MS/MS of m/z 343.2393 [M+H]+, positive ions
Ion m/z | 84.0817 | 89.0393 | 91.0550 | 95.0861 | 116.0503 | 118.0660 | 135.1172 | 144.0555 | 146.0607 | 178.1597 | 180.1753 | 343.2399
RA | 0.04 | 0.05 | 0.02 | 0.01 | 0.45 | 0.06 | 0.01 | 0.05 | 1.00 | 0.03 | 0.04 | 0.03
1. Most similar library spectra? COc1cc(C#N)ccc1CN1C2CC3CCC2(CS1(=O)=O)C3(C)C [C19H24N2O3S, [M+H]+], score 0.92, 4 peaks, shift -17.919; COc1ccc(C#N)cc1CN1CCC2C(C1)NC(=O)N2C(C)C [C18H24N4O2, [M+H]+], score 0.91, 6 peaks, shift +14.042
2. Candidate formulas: C19H35O3P (-1.0 ppm), C21H30N2O2 (+3.8 ppm), C26H30 (-8.0 ppm), C14H27FN8O (+8.3 ppm); 20 CHNOPSFCl formulas within 10 ppm
3. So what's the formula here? C21H30N2O2
4. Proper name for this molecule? 4-{[2-(2-hydroxy-5-methylcyclohexyl)piperidin-1-yl]methyl}-3-methoxybenzonitrile
5. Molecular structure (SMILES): COc1cc(C#N)ccc1CN1CCCCC1C1CC(C)CCC1O
6. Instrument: Bruker timsTOF Pro 2
7. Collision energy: 40 eV
